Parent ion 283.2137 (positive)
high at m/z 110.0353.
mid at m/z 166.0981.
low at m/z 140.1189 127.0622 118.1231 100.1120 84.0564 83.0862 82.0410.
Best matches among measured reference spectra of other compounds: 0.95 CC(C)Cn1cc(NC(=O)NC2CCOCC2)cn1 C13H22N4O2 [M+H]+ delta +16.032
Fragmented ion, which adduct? [M+H]+
Which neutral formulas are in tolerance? C11H27FN4O3 (-1.0 ppm), C14H26N4O2 (+3.0 ppm), C9H24F2N8 (-9.8 ppm); 4 CHNOPSFCl formulas within 10 ppm
Neutral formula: C14H26N4O2
Q: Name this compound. 3-[(2S)-1-hydroxy-3,3-dimethylbutan-2-yl]-1-[1-(2-methylpropyl)-1H-pyrazol-4-yl]urea
Report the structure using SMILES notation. c1(NC(=O)NC(CO)C(C)(C)C)cnn(CC(C)C)c1
MS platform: Bruker timsTOF Pro 2
Collision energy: 40 eV
Collision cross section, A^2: 177.5
